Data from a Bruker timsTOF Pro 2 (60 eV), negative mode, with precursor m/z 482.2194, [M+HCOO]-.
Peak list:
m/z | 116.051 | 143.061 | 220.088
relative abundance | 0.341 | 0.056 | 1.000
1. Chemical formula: C27H27N5O
2. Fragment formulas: 220.088 C14H10N3-, 143.061 C9H7N2-, 116.051 C8H6N-
3. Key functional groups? amide; tertiary amine; benzene ring; pyridine; piperidine; pyrazole
4. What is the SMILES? O=C(NC1CCN(Cc2ccccc2)CC1)c1cn(-c2ccccc2)nc1-c1cccnc1
